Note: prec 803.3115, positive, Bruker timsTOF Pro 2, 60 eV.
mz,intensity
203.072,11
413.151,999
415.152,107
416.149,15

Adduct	[2M+Na]+
Neutral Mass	390.1613
Formula	C20H26N2O4S
Precursor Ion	C40H52N4NaO8S2+
Smiles	CC(C)(C)NC(=O)C1CSCN1C(=O)C1CC1c1ccc2c(c1)OCCO2
